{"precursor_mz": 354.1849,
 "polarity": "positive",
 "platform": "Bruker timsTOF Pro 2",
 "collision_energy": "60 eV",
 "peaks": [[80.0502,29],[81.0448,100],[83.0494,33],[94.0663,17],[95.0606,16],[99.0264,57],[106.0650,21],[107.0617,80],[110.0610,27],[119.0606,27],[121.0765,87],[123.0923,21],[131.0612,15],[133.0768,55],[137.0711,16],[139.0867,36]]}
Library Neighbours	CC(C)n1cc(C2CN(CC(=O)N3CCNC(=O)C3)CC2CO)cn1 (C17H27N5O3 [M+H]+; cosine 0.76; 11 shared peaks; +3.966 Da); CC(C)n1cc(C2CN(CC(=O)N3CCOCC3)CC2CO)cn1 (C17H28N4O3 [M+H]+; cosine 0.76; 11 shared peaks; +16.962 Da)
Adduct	[M+H]+
Candidate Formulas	C17H27N3O3S (+0.9 ppm), C10H27N9OS2 (-1.1 ppm), C14H28FN3O4S (-2.4 ppm), C18H20FN7 (+3.4 ppm); 42 CHNOPSFCl formulas within 10 ppm
Formula	C17H27N3O3S
Precursor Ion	C17H28N3O3S+
Fragments	121.0765 C7H9N2+; 107.0617 C6H7N2+; 81.0448 C4H5N2+
Smiles	CC(C)n1cc(C2CN(C(=O)C3(O)CCSCC3)CC2CO)cn1
